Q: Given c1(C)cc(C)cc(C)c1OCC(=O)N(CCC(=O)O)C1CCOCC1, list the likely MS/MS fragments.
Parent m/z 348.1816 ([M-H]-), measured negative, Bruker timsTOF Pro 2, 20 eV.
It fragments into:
High, >30%: [135.082, 276.161, 348.182]
Mid, 5-30%: [172.098, 218.156]
